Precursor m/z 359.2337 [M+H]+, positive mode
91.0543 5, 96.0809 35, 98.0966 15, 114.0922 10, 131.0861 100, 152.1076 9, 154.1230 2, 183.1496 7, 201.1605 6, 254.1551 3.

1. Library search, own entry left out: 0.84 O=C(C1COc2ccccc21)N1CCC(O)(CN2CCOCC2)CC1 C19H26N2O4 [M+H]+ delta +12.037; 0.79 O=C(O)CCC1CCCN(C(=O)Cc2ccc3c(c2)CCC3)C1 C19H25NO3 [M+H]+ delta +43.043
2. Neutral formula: C21H30N2O3
3. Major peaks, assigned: 201.1605 C10H21N2O2+; 183.1496 C10H19N2O+; 152.1076 C9H14NO+; 131.0861 C10H11+; 114.0922 C6H12NO+; 98.0966 C6H12N+; 96.0809 C6H10N+; 91.0543 C7H7+
4. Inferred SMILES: O=C(C1CCCc2ccccc21)N1CCC(O)(CN2CCOCC2)CC1
5. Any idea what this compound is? 4-[(morpholin-4-yl)methyl]-1-(1,2,3,4-tetrahydronaphthalene-1-carbonyl)piperidin-4-ol
6. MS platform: Bruker timsTOF Pro 2
7. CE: 40 eV
8. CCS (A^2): 187.0
